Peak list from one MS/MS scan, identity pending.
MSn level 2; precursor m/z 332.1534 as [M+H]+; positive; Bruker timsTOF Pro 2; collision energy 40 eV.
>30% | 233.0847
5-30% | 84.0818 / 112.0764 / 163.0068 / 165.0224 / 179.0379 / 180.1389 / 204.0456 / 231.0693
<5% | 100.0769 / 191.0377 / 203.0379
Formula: C18H22ClN3O
Common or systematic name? 2-chloro-4-{4-[(2-oxopiperidin-1-yl)methyl]piperidin-1-yl}benzonitrile
Identify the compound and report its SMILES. N#Cc1ccc(N2CCC(CN3CCCCC3=O)CC2)cc1Cl
